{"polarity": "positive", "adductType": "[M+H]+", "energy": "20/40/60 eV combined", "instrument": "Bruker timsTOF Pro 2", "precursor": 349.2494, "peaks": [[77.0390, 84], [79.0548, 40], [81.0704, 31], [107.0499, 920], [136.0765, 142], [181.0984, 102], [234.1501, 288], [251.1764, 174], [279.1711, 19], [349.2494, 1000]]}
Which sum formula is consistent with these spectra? C20H32N2O3. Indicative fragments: 77.0390 = phenyl. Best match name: 2-[(4-hydroxycyclohexyl)[(3-hydroxyphenyl)methyl]amino]-N-(2-methylbutan-2-yl)acetamide. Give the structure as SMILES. CCC(C)(C)NC(=O)CN(Cc1cccc(O)c1)C1CCC(O)CC1.
